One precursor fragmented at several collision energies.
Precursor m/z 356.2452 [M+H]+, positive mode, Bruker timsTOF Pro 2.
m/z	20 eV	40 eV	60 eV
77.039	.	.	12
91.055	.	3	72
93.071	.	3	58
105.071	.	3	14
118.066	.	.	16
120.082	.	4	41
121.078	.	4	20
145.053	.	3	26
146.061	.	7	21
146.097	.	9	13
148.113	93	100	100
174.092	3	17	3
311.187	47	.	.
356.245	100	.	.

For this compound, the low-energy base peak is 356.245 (C20H30N5O+) and the high-energy base peak is 148.113 (C10H14N+).
Chemical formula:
C20H29N5O
Can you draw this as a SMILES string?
CCN(Cc1ccc(CN(C)C)cc1)C(=O)NC1CCc2[nH]ncc2C1
